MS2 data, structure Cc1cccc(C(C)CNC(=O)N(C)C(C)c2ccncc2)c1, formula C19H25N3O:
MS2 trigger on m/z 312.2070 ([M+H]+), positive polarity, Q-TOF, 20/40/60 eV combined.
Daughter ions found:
80.050,"35"
94.066,"12"
105.071,"8"
106.066,"14"
121.076,"7"
122.084,"4"
133.102,"2"
135.092,"79"
137.108,"5"
312.208,"100"
CCS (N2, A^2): 180.6
